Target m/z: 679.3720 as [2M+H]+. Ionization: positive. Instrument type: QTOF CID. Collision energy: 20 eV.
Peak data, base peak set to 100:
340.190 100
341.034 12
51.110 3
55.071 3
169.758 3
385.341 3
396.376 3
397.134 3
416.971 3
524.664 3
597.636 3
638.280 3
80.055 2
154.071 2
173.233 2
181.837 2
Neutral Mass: 339.1834
Precursor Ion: C42H51N2O6+
Fragments: 340.190 C21H26NO3+
Formula: C21H25NO3
Name: N-(5-tert-butyl-2-hydroxyphenyl)-3-(oxolan-3-yl)benzamide
Smiles: c1ccc(C(=O)Nc2cc(C(C)(C)C)ccc2O)cc1C1CCOC1
